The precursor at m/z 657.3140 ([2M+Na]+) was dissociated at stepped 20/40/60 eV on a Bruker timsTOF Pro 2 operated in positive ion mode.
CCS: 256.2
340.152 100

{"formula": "C18H23NO4", "fragments": "340.152 C18H23NNaO4+", "rdbe": "8"}
